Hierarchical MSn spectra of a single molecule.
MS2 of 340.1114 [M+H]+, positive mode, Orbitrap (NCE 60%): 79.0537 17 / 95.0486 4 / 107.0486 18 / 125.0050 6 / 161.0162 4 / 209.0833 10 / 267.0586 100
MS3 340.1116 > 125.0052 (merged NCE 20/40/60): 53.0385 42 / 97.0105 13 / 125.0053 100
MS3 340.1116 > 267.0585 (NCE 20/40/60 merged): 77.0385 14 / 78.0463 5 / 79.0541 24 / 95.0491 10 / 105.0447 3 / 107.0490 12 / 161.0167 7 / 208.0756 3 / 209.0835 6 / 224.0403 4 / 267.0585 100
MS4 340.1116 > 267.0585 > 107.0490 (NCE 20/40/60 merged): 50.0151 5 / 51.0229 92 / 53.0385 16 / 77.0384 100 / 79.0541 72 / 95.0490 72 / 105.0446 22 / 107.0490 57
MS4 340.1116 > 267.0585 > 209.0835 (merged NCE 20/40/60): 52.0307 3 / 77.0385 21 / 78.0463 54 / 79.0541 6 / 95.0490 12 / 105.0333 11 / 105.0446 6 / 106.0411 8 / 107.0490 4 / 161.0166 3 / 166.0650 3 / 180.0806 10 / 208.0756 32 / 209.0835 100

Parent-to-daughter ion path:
C18H18N3O2S+ -(C3H7NO)-> C15H11N2OS+ -(CNS)-> C14H11NO+
Formula	C18H17N3O2S
Smiles	CCC(=O)NC(=S)Nc1ccc(-c2nc3cc(C)ccc3o2)cc1
